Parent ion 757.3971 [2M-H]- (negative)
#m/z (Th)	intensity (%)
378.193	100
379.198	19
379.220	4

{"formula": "C21H25N5O2", "precursor_ion": "C42H49N10O4-", "fragments": "378.193 C21H24N5O2-", "instrument": "Bruker timsTOF Pro 2", "collision_energy": "20 eV", "ccs": "285.1"}
